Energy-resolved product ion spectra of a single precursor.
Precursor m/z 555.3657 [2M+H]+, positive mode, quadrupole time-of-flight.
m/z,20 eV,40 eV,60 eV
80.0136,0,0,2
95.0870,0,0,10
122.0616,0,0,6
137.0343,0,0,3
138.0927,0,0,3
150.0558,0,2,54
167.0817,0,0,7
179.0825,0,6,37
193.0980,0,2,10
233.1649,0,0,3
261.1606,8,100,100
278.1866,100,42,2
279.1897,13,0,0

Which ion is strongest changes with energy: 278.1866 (C15H24N3O2+) at the low end, 261.1606 (C15H21N2O2+) at the high end.
{"fragments": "278.1866 C15H24N3O2+; 261.1606 C15H21N2O2+; 179.0825 C9H11N2O2+; 150.0558 C8H8NO2+; 95.0870 C7H11+", "formula": "C15H23N3O2", "name": "1-[1-(4,5,6,7-tetrahydro-2,1-benzoxazole-3-carbonyl)piperidin-4-yl]ethan-1-amine", "smiles": "CC(N)C1CCN(C(=O)c2onc3c2CCCC3)CC1"}
